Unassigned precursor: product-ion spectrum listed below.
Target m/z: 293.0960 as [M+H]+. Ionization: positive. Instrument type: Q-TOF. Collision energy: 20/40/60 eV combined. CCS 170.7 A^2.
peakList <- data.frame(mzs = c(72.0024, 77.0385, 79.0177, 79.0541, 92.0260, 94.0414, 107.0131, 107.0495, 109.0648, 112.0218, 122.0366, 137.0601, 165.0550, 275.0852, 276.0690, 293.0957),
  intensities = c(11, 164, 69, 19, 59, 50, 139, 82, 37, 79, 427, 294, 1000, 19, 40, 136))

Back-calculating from [M+H]+, 293.0960 - 1.0073 yields a neutral mass of 292.0887 Da.
Tolerance 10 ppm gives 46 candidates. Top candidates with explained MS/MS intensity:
C14H16N2O3S +1.9 ppm, 100%
C11H17FN2O4S -2.0 ppm, 97%
C9H17ClN6OS +4.8 ppm, 97%
C8H17N6O2PS +5.5 ppm, 97%
Record: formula C14H16N2O3S; mass accuracy +1.9 ppm; RDBE 8; chosen by fragment support.
Working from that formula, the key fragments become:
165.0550 C9H9O3+, loss of C5H8N2S
137.0601 C8H9O2+, loss of C6H8N2OS
122.0366 C7H6O2+, loss of C7H11N2OS
112.0218 C5H6NS+, loss of C9H11NO3
107.0495 C7H7O+, loss of C7H10N2O2S
92.0260 C6H4O+, loss of C8H13N2O2S
77.0385 C6H5+, loss of C8H12N2O3S; phenyl
Interpreted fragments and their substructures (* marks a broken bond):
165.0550 *C(=O)c1cc(OC)cc(OC)c1
137.0601 *c1cc(OC)cc(OC)c1
112.0218 *Cc1nc(C)cs1
The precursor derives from 3,5-dimethoxy-N-[(4-methyl-1,3-thiazol-2-yl)methyl]benzamide (C14H16N2O3S), SMILES N(Cc1nc(C)cs1)C(=O)c1cc(OC)cc(OC)c1.
